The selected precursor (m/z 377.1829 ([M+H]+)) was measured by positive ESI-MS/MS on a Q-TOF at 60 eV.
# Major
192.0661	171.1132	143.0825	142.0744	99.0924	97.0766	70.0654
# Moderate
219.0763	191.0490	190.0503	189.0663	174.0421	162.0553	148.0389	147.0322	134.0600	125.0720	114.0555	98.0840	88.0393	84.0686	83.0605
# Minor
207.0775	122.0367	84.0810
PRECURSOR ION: C18H25N4O5+
FRAGMENTS: 171.1132 C8H15N2O2+, 143.0825 C6H11N2O2+, 99.0924 C5H11N2+, 97.0766 C5H9N2+, 70.0654 C4H8N+
FORMULA: C18H24N4O5
SMILES: CCOC(=O)N1CCN(Cc2nc3cc(OC)c(OC)cc3c(=O)[nH]2)CC1
